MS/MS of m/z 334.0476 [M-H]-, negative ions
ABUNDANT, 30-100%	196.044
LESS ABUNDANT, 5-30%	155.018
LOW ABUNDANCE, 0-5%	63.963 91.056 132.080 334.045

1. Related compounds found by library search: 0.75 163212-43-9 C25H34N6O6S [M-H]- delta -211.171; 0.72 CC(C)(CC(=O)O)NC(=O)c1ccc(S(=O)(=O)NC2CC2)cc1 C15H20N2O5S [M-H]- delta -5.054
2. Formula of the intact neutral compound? C12H12F3N3O3S
3. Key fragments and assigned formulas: 196.044 C9H10NO2S-
4. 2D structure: Cc1ccc(S(=O)(=O)NC(C)c2nc(C(F)(F)F)no2)cc1
5. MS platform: Bruker timsTOF Pro 2
6. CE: 20/40/60 eV combined
7. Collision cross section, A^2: 166.7
